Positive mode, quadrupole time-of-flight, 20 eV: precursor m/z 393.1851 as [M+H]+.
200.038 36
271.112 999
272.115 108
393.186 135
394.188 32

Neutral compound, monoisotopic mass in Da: 392.1770. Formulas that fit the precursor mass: C13H25F5N6S (-0.9 ppm), C20H28N2O4S (+2.2 ppm), C14H29N6O3PS (+4.8 ppm); 103 CHNOPSFCl formulas within 10 ppm. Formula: C20H28N2O4S. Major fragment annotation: 200.038 C8H10NO3S+. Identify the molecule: 1-[3-(2,5-dimethylphenoxy)propyl]-N,N-diethyl-6-oxo-1,6-dihydropyridine-3-sulfonamide. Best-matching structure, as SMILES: O=S(=O)(c1ccc(=O)n(CCCOc2cc(C)ccc2C)c1)N(CC)CC.
